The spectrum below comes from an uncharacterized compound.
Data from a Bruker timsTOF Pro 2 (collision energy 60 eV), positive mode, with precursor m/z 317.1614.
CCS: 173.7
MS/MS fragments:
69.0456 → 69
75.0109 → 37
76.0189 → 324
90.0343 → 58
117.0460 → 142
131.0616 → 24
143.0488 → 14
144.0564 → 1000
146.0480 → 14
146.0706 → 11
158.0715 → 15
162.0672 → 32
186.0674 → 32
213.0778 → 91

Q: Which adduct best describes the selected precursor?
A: [M+H]+
Q: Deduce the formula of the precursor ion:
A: C16H21N4O3+
Q: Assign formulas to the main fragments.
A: 213.0778 C11H9N4O+, 186.0674 C10H8N3O+, 144.0564 C8H6N3+, 117.0460 C7H5N2+, 90.0343 C6H4N+, 76.0189 C5H2N+, 75.0109 C5HN+, 69.0456 C3H5N2+
Q: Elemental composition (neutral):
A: C16H20N4O3
Q: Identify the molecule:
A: 2-[(2S,4S)-4-methoxy-2-(methoxymethyl)pyrrolidine-1-carbonyl]-4-(1H-pyrazol-1-yl)pyridine
Q: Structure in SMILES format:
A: COCC1CC(OC)CN1C(=O)c1cc(-n2cccn2)ccn1
